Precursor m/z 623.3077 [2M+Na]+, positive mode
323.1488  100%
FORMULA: C16H20N4O2
INSTRUMENT: Bruker timsTOF Pro 2
COLLISION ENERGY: 20 eV
CCS: 238.3
